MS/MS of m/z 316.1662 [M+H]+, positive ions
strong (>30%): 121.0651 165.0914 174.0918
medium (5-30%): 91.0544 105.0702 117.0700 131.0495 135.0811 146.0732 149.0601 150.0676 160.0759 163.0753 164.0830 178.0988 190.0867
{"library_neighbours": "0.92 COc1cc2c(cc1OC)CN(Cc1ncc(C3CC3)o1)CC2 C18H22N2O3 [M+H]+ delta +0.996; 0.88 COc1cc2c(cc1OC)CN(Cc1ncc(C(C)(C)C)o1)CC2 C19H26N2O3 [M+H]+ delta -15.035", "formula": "C17H21N3O3", "diagnostic_ions": "121.0651 = methoxybenzyl, 91.0544 = benzyl/tropylium", "groups": "methoxy; tertiary amine; benzene ring", "smiles": "C1CC1c1nnc(CN2CCc3cc(OC)c(OC)cc3C2)o1", "name": "2-[(5-cyclopropyl-1,3,4-oxadiazol-2-yl)methyl]-6,7-dimethoxy-1,2,3,4-tetrahydroisoquinoline", "instrument": "Bruker timsTOF Pro 2", "collision_energy": "60 eV", "ccs": "182.9"}
